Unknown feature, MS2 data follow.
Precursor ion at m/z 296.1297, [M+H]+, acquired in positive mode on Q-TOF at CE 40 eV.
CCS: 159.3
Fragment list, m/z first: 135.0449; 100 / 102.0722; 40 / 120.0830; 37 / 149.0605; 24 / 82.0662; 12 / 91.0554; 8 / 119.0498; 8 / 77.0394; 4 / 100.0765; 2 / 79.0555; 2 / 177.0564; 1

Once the [M+H]+ adduct is accounted for, M = 296.1297 - 1.0073 = 295.1224 Da.
10 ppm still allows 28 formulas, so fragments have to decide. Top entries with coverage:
C15H18FNO4 +1.5 ppm, 100%
C12H19F2NO5 -2.4 ppm, 100%
C8H15F2N7O3 +6.7 ppm, 100%
Both C15H18FNO4 and C12H19F2NO5 annotate the same product ions, yet the formula is C15H18FNO4 (+1.5 ppm, RDBE 7).
Assign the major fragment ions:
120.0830 C5H11FNO+, loss of C10H8O3
102.0722 C5H9FN+, loss of C10H10O4
91.0554 C4H8FO+, loss of C11H11NO3
82.0662 C5H8N+, loss of C10H11FO4
Assign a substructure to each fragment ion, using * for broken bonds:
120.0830 *N1CC(F)CC1CO
102.0722 *CC1CC(F)CN1*
91.0554 *C(F)CC(*)CO
The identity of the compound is O=C(CCc1cccc2c1OCO2)N1CC(F)CC1CO, formula C15H18FNO4.
